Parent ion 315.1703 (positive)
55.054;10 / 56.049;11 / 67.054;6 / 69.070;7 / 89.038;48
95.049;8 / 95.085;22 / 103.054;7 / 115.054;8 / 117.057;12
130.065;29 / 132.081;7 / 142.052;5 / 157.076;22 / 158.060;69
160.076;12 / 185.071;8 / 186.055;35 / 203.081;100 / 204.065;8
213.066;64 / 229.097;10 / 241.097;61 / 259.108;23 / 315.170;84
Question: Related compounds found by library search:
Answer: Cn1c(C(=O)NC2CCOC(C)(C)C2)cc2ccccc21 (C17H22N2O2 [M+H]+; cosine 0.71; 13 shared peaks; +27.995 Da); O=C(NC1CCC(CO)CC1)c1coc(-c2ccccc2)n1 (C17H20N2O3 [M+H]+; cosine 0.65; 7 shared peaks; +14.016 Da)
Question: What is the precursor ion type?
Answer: [M+H]+
Question: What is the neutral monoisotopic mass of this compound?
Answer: 314.1630
Question: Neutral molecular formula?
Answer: C18H22N2O3
Question: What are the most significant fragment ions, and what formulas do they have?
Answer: 213.066 C12H9N2O2+, 203.081 C11H11N2O2+, 158.060 C10H8NO+
Question: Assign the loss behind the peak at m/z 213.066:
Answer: C6H14O
Question: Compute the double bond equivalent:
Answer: 9
Question: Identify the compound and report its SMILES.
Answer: Cn1c(=O)cc(C(=O)NC2CCOC(C)(C)C2)c2ccccc21
Question: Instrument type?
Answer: Orbitrap ID-X, MSn scans merged into one pseudo-MS2
Question: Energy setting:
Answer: NCE 20/30/40/60 merged
